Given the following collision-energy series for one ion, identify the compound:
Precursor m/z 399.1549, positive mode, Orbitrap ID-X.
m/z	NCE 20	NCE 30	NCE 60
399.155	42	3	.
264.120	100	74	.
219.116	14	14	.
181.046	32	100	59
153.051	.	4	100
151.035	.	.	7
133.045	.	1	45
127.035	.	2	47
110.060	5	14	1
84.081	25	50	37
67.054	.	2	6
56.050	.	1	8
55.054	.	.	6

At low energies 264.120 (C15H16F2NO+) dominates the spectrum; 153.051 (C9H7F2+) does so at high energies.
Which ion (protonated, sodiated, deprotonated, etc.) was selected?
[M+H]+
Note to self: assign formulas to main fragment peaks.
264.120 C15H16F2NO+, 219.116 C9H19N2O2S+, 181.046 C10H7F2O+, 153.051 C9H7F2+, 133.045 C9H6F+, 127.035 C7H5F2+, 110.060 C6H8NO+, 84.081 C5H10N+
What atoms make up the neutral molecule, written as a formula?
C19H24F2N2O3S
What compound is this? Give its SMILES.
O=C(C1CC1c1c(F)cccc1F)N1CCC(N2CCS(=O)(=O)CC2)CC1
